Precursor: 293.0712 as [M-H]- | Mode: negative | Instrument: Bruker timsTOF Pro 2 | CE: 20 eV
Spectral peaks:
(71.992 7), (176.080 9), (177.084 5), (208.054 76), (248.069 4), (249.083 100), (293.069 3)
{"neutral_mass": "294.0787", "precursor_ion": "C12H13N4O3S-", "fragments": "248.069 C11H12N4OS-", "formula": "C12H14N4O3S", "rdbe": "8", "groups": "carboxylic acid, amide, pyrazole, thiazole", "smiles": "CCc1cc(C(=O)NCc2nc(C(=O)O)cs2)n(C)n1"}
